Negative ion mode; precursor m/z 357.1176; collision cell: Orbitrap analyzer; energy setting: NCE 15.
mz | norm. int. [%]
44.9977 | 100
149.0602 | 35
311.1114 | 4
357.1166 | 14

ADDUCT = [M+HCOO]-
FORMULA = C15H20O7
FRAGMENTS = 311.1114 C15H19O7-; 149.0602 C9H9O2-; 44.9977 CHO2-
NAME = p-Coumaryl alcohol 4-O-glucoside
SMILES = OCC=Cc1ccc(OC2OC(CO)C(O)C(O)C2O)cc1
